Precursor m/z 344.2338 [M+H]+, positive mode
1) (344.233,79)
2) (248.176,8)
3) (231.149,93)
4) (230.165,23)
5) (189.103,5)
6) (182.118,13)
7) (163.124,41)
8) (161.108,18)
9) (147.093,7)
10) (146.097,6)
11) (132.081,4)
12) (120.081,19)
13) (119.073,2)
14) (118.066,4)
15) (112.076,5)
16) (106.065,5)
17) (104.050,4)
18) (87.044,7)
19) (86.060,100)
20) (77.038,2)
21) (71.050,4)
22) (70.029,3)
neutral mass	343.2260
candidate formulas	C20H29N3O2 (+1.6 ppm), C17H30FN3O3 (-1.7 ppm), C10H27F2N9O2 (+2.8 ppm), C13H26FN9O (+6.1 ppm); 21 CHNOPSFCl formulas within 10 ppm
formula	C20H29N3O2
fragments	248.176 C14H22N3O+, 231.149 C14H19N2O+, 230.165 C14H20N3+, 182.118 C10H16NO2+, 163.124 C10H15N2+, 161.108 C10H13N2+, 120.081 C8H10N+, 86.060 C4H8NO+
groups	amide; aniline nitrogen; benzene ring; piperazine
smiles	O=C(CC1CCC1)NCCCC(=O)N1CCN(c2ccccc2)CC1
instrument	Bruker timsTOF Pro 2
collision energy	20/40/60 eV combined
ccs	185.1
